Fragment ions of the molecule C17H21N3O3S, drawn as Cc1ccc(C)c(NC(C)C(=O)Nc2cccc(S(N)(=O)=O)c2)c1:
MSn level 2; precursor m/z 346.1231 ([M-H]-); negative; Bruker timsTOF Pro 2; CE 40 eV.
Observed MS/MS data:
mz,intensity,formula
171.023,100,C6H7N2O2S-
107.062,28,
79.982,11,H2NO2S-
225.034,8,C9H9N2O3S-
155.005,6,C6H5NO2S-
346.124,3,C17H20N3O3S-
CCS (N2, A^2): 191.6
